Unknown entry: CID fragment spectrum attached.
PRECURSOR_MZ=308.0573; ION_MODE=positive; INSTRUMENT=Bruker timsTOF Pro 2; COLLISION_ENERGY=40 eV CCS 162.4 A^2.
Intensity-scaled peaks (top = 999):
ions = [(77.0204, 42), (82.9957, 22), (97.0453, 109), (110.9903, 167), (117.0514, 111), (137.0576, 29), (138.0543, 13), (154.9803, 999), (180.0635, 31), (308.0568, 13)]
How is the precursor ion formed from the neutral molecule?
[M+H]+
Formula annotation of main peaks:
180.0635 C7H9F3NO+, 154.9803 C6H3O3S+, 117.0514 C6H7F2+, 110.9903 C5H3OS+, 97.0453 C6H6F+, 77.0204 C3H3F2+
What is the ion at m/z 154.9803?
C6H3O3S+
Neutral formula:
C12H12F3NO3S
Degree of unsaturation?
6
Which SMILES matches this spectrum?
O=C(O)c1ccc(C(=O)N2CCCC(C(F)(F)F)C2)s1
